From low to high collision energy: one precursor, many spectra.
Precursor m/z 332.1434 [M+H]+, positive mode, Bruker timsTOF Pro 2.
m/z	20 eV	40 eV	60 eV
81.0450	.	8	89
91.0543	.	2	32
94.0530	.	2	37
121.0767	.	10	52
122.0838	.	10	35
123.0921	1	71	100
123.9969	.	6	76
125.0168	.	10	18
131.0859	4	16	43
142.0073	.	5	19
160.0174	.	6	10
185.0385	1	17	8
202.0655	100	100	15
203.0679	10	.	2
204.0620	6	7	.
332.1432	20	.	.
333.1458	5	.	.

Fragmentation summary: 160.0174 C4H6N3O2S+, 142.0073 C4H4N3OS+, 131.0859 C10H11+, 125.0168 C5H5N2S+, 123.9969 C4H2N3S+, 123.0921 C7H11N2+, 122.0838 C7H10N2+, 121.0767 C7H9N2+
Identify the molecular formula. C17H21N3O2S
Which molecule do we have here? N-(5-methyl-2,3-dihydro-1H-inden-1-yl)-4H,5H,6H,7H-pyrazolo[1,5-a]pyridine-3-sulfonamide
What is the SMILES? n1cc(S(=O)(=O)NC2CCc3cc(C)ccc32)c2n1CCCC2
